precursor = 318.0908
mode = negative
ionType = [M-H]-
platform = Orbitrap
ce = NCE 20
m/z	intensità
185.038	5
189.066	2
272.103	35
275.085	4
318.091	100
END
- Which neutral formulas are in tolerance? C11H21F3NO2PS (-0.6 ppm), C15H17N3O3S (-3.1 ppm), C9H22ClN3O5S (+3.8 ppm); 30 CHNOPSFCl formulas within 5 ppm
- Give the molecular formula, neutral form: C15H17N3O3S
- Write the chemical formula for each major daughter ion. 275.085 C14H15N2O2S-, 272.103 C14H14N3O3-, 185.038 C7H9N2O2S-
- Anyone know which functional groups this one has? amide, imide, urea, thioether, benzene ring
- Give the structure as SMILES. O=C(CN1C(=O)NC2(CCSC2)C1=O)NCc1ccccc1
